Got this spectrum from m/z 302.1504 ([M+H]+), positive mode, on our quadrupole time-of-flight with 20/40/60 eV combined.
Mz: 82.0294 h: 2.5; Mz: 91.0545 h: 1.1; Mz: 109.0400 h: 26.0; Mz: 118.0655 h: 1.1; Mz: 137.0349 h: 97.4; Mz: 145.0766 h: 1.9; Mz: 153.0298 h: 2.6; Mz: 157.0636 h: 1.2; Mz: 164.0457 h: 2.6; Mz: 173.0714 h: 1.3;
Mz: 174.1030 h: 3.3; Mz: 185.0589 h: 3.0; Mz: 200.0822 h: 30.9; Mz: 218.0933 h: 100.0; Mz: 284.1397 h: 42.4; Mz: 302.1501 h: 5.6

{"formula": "C16H19N3O3", "fragments": "284.1397 C16H18N3O2+, 218.0933 C11H12N3O2+, 200.0822 C11H10N3O+, 174.1030 C10H12N3+, 137.0349 C6H5N2O2+, 109.0400 C5H5N2O+", "smiles": "Cn1ncc(C(=O)O)c1C(=O)N1CC2C3C=CC(C3)C2(C)C1"}
